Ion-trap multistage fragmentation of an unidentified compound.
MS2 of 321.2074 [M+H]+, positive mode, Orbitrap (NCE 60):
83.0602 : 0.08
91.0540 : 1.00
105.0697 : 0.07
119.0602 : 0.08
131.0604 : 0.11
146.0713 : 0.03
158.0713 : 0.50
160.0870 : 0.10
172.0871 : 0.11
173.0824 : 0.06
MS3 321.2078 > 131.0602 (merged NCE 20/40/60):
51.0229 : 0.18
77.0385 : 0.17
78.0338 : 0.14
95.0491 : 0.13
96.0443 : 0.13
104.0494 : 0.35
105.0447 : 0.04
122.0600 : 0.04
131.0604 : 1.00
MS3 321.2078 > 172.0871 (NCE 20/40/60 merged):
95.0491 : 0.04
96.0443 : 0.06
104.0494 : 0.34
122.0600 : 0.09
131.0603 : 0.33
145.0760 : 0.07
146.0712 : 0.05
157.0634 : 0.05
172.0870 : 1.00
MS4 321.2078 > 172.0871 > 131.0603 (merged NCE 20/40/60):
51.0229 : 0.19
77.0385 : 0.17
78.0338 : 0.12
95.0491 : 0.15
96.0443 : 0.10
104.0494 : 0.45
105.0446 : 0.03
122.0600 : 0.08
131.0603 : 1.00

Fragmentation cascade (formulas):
C20H25N4+ -(C10H15N)-> C10H10N3+ -(C2H3N)-> C8H7N2+
Formula: C20H24N4
Smiles: Cc1nccn1-c1ncccc1CNC(c1ccccc1)C(C)C
